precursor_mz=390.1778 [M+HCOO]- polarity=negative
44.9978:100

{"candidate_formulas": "C17H23N5O3 (-1.4 ppm), C9H25ClFN9O2 (-2.3 ppm), C14H29F2NO4S (+3.1 ppm), C14H24FN5O4 (-4.7 ppm); 20 CHNOPSFCl formulas within 5 ppm", "formula": "C17H23N5O3", "smiles": "COc1cc(OC)nc(NCc2ccnc(N3CCCC(O)C3)c2)n1", "instrument": "Orbitrap ID-X", "collision_energy": "15% (normalized)"}
